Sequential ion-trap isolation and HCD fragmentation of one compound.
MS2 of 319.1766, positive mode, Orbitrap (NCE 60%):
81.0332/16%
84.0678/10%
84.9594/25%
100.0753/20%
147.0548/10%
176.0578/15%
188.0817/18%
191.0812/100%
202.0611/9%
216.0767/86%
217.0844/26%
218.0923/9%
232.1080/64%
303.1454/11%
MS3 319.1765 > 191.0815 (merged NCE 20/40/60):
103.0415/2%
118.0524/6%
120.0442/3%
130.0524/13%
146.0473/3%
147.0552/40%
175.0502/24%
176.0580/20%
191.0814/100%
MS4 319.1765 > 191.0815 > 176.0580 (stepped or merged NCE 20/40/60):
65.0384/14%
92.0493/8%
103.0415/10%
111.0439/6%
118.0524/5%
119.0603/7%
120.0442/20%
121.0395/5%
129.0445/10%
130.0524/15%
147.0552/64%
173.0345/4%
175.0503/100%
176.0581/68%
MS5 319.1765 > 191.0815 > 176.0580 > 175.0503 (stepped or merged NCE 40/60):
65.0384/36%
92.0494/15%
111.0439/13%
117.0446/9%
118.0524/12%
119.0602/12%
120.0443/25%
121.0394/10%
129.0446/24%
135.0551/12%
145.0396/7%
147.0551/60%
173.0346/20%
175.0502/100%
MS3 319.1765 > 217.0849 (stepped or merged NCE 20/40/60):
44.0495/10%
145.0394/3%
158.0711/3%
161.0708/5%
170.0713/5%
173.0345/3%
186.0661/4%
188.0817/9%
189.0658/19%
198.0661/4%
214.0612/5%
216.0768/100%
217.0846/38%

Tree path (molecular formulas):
C16H23N4O3+ -(C6H12N2O)-> C10H11N2O2+ -(CH3)-> C9H8N2O2+ -(H)-> C9H7N2O2+
Q: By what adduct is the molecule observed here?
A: [M+H]+
Q: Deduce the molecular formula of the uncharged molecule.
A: C16H22N4O3
Q: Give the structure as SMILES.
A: COc1cc2ncnc(N3CCN(CCO)CC3)c2cc1OC
Q: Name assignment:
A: 2-[4-(6,7-dimethoxyquinazolin-4-yl)piperazin-1-yl]ethan-1-ol
